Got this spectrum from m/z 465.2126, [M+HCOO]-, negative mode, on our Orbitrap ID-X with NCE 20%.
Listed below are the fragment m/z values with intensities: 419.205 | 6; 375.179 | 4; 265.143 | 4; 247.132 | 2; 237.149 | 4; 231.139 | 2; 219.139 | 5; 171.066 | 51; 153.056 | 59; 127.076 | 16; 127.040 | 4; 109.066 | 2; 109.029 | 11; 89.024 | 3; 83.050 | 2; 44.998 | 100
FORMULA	C23H32O7
NAME	threo-6'-Hydroxyustusolate C
SMILES	CC(O)C(O)C=CC=CC(=O)OC1C=C2COC(=O)C2(O)C2(C)CCCC(C)(C)C12
REPORTED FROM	Aspergillus ustus, Aspergillus insuetus and others
